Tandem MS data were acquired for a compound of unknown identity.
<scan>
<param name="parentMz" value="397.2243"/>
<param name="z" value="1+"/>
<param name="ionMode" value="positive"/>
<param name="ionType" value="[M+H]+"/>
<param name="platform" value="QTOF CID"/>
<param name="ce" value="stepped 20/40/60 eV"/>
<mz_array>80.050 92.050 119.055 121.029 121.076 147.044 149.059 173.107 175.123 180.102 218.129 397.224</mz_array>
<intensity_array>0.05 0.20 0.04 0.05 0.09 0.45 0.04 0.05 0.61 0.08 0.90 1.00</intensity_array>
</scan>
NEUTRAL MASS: 396.2161
FORMULA: C22H28N4O3
GROUPS: tertiary amine, urea, benzene ring, pyridine, piperidine
SMILES: CN(CC1COc2ccccc2O1)C(=O)NC1CCN(Cc2ccncc2)CC1
